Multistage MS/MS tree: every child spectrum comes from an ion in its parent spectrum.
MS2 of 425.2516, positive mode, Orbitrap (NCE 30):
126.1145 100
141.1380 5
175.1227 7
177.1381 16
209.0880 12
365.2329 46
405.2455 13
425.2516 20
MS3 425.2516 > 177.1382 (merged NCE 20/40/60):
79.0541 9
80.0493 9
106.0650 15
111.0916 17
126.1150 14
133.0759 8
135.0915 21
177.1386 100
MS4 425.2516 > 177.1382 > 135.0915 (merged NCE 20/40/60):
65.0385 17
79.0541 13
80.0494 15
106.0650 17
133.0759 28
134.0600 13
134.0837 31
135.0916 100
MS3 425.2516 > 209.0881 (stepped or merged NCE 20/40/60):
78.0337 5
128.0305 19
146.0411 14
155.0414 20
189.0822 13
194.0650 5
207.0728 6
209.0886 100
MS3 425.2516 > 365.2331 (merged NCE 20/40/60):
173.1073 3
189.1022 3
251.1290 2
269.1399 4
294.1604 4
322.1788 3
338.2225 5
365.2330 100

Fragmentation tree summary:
C22H32F3N4O+ -(C11H15F3N2O)-> C11H17N2+ -(C3H6)-> C8H11N2+
C22H32F3N4O+ -(C11H21FN2O)-> C11H11F2N2+
C22H32F3N4O+ -(F3H3)-> C22H29N4O+
1. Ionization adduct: [M+H]+
2. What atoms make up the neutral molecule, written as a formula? C22H31F3N4O
3. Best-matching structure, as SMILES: CC(C)N1CCN(CC#CCOC2CCN(c3ccc(C(F)(F)F)nc3)CC2)CC1
